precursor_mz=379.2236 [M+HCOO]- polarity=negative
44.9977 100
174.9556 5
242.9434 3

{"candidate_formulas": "C19H30N2O3 (-0.7 ppm), C14H31ClN6O (+1.8 ppm), C12H30N8OS (-2.8 ppm), C16H31FN2O4 (-4.2 ppm); 8 CHNOPSFCl formulas within 5 ppm", "formula": "C19H30N2O3", "smiles": "CCCCOc1ccc(CNC(=O)NC2CCCCC2)cc1OC", "instrument": "Orbitrap ID-X", "collision_energy": "15% (normalized)"}
